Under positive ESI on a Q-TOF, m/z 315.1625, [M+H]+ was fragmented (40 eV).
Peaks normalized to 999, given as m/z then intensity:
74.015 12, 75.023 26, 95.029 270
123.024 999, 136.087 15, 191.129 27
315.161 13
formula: C17H19FN4O
smiles: C1CC1c1nc(C2CCN(C(=O)c3cccc(F)c3)CC2)n[nH]1
